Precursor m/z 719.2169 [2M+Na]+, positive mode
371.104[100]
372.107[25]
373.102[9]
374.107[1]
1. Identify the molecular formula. C17H20N2O4S
2. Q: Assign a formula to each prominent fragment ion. 371.104 C17H20N2NaO4S+
3. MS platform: Bruker timsTOF Pro 2
4. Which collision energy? 20 eV
5. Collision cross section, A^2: 259.0
